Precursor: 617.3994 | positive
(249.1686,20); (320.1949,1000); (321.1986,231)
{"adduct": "[2M+Na]+", "formula": "C15H27N3O3", "fragments": "320.1949 C15H27N3NaO3+", "rdbe": "4", "instrument": "Bruker timsTOF Pro 2", "collision_energy": "20 eV", "ccs": "252.0"}
